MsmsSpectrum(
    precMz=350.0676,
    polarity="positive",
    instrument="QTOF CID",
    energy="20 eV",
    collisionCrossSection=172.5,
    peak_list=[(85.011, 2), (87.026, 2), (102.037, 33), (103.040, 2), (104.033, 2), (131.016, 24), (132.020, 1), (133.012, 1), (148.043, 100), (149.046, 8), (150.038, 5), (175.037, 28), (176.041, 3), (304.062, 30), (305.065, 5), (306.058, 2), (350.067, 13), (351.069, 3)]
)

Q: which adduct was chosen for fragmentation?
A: [M+H]+
Q: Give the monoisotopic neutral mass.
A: 349.0596
Q: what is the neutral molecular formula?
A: C14H14F3NO4S
Q: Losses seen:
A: CH2O2 (formic acid (or H2O + CO)) to 304.062
Q: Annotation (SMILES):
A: O=C(Cc1ccc(OC(F)(F)F)cc1)NC1(C(=O)O)CCSC1
Q: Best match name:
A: 3-{2-[4-(trifluoromethoxy)phenyl]acetamido}thiolane-3-carboxylic acid
